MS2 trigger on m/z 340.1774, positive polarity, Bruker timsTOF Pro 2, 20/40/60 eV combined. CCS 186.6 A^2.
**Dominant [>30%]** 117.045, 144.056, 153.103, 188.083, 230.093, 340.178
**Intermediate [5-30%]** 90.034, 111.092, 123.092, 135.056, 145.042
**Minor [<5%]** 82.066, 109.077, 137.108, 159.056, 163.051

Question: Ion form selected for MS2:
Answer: [M+H]+
Question: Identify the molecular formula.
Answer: C18H21N5O2
Question: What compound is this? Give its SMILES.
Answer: Cc1nc(C(=O)N2CCOCC2c2c(C)nn(C)c2C)ccc1C#N
